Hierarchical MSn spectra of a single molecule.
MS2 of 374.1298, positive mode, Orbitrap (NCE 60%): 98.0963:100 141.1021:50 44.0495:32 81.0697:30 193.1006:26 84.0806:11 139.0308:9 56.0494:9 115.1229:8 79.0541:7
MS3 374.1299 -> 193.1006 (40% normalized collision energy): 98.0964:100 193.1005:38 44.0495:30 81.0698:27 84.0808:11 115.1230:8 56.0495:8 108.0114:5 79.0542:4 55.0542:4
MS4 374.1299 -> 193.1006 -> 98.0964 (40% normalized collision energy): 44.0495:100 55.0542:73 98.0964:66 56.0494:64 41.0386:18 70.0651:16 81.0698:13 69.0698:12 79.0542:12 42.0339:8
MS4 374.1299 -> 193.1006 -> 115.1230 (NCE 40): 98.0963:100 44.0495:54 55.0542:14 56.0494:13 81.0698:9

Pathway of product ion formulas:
C16H25ClN3O3S+ -(C9H8ClNO)-> C7H17N2O2S+ -(CH5NO2S)-> C6H12N+
C16H25ClN3O3S+ -(C9H8ClNO)-> C7H17N2O2S+ -(CH2O2S)-> C6H15N2+
1. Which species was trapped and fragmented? [M+H]+
2. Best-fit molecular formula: C16H24ClN3O3S
3. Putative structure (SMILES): CS(=O)(=O)NCC1CCCCN1C(=O)NCCc1ccc(Cl)cc1
